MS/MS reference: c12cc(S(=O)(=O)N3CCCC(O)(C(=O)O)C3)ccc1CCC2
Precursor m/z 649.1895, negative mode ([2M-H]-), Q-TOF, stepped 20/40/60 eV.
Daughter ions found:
mz,intensity,formula
196.044,13,C9H10NO2S-
280.101,18,C14H18NO3S-
324.091,100,C15H18NO5S-
Collision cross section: 232.5
